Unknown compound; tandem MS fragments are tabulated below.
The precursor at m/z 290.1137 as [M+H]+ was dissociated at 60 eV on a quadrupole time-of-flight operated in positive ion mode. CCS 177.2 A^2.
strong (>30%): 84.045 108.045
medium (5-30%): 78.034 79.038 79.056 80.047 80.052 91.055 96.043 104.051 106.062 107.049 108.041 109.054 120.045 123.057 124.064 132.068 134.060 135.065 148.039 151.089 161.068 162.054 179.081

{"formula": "C14H15N3O4", "rdbe": "9", "smiles": "CC1Oc2ccc(NC(=O)C3CCC(=O)N3)cc2NC1=O"}
